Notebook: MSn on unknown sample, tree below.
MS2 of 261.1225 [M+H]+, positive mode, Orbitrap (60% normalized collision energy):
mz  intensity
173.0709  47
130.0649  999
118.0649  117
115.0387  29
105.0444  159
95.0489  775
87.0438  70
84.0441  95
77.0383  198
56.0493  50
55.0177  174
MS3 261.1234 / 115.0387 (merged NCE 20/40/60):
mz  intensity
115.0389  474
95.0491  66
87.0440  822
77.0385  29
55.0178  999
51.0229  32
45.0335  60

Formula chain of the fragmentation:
C14H17N2O3+, minus C9H10N2 gives C5H7O3+
Proposed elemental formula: C14H16N2O3. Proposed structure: COC(=O)CCC(=O)N1CCC(c2ccccc2)=N1.
